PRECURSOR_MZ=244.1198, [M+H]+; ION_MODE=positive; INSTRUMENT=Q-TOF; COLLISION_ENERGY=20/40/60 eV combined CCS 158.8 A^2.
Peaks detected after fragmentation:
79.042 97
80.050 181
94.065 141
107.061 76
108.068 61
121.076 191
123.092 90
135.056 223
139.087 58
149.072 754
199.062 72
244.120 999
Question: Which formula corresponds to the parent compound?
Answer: C12H13N5O
Question: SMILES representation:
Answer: CN(C)c1ccc(C(=O)Nc2cnccn2)cn1
